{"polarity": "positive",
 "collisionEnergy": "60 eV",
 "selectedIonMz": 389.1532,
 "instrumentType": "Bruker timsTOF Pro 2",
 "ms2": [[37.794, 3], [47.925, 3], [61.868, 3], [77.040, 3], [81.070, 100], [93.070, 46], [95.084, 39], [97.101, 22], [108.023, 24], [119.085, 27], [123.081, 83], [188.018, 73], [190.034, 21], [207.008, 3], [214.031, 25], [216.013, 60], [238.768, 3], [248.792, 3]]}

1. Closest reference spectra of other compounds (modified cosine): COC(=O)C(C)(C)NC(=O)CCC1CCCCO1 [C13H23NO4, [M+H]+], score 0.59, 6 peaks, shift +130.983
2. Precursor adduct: [M+NH4]+
3. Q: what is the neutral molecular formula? C17H22FNO5S
4. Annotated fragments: 216.013 C8H7FNO3S+; 188.018 C7H7FNO2S+; 123.081 C8H11O+; 119.085 C9H11+; 108.023 C6H3FN+; 95.084 C7H11+; 93.070 C7H9+; 81.070 C6H9+
5. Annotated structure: CS(=O)(=O)c1ccc(F)c(NC(=O)CC2(CC(=O)O)CCCCC2)c1
